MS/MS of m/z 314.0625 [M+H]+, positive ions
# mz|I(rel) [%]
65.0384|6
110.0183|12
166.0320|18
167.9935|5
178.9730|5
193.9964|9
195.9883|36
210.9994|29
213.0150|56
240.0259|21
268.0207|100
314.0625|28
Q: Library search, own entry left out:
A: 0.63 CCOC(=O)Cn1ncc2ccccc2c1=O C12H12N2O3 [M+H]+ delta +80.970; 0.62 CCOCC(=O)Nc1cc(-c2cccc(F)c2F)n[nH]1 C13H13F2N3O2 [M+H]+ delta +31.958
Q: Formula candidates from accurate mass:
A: C12H15N3O3S2 (-0.8 ppm), C9H16NO9P (-3.3 ppm), C12H9F6NO2 (+4.7 ppm); 34 CHNOPSFCl formulas within 5 ppm
Q: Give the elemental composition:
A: C12H15N3O3S2
Q: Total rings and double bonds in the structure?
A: 7
Q: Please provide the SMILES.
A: CCOC(=O)CSc1nc2sc(C)c(C)c2c(=O)n1N
Q: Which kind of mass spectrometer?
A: Orbitrap ID-X, MSn scans merged into one pseudo-MS2
Q: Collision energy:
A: NCE 20/30/40/60 merged
